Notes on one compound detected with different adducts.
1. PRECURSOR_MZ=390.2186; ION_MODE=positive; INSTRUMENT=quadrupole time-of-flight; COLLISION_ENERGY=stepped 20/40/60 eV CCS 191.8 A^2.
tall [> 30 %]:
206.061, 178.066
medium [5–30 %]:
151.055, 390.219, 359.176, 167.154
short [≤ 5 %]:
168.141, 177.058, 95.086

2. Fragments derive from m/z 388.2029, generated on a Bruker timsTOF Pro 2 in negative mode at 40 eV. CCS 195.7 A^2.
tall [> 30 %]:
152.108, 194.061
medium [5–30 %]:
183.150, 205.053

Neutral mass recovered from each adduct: 389.2113 from 390.2186 as [M+H]+, 389.2102 from 388.2029 as [M-H]-.
Provide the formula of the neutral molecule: C24H27N3O2
Main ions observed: from the [M-H]- precursor, 205.053 C14H7NO-, 194.061 C13H8NO-, 183.150 C10H19N2O-, 152.108 C9H14NO-
Structure, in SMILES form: c1ccc(-c2ccccc2C#N)c(C(=O)NCC2(CC(=O)NC)CCCCC2)c1
